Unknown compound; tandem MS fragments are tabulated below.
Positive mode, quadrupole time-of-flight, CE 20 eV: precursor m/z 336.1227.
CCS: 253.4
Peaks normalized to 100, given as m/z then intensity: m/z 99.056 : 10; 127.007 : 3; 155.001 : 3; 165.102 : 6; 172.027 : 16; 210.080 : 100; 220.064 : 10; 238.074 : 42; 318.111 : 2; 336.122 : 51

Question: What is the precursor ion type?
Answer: [M+H]+
Question: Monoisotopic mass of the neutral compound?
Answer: 335.1149
Question: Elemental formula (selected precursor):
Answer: C15H19ClN5O2+
Question: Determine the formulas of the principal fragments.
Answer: 238.074 C11H13ClN3O+; 220.064 C11H11ClN3+; 210.080 C10H13ClN3+; 172.027 C6H7ClN3O+; 165.102 C9H13N2O+; 155.001 C6H4ClN2O+; 127.007 C5H4ClN2+; 99.056 C4H7N2O+
Question: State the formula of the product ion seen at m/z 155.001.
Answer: C6H4ClN2O+
Question: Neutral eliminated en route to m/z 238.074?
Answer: C4H6N2O
Question: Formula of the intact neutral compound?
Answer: C15H18ClN5O2
Question: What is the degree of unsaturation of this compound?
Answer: 9
Question: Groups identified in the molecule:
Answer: amide; pyrazole; pyrimidine; aryl chloride
Question: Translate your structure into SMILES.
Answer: Cc1ncc(Cl)c(C(=O)NC2CCCC2Oc2cnn(C)c2)n1
